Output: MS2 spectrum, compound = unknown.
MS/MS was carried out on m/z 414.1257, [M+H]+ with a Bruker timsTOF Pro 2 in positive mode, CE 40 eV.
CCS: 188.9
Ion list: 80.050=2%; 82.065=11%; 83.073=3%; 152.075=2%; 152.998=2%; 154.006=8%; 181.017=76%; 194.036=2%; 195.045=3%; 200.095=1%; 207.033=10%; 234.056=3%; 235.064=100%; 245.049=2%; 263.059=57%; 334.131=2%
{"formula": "C18H24ClN3O4S", "smiles": "O=C(NCC(C)(C)S(C)(=O)=O)C1CCN(c2noc3ccc(Cl)cc23)CC1"}
